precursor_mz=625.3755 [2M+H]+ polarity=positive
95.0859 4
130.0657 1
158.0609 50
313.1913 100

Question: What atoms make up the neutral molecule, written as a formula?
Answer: C19H24N2O2
Question: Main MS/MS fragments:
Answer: 313.1913 C19H25N2O2+, 158.0609 C10H8NO+, 95.0859 C7H11+
Question: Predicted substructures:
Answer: amide, benzene ring, indole, morpholine
Question: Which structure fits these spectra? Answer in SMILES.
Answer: Cn1ccc2ccc(C(=O)N3CCOCC3CC3CCC3)cc21
Question: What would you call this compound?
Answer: 6-[3-(cyclobutylmethyl)morpholine-4-carbonyl]-1-methyl-1H-indole
Question: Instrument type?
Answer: Bruker timsTOF Pro 2
Question: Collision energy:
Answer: 20/40/60 eV combined
Question: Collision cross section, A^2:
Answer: 250.7
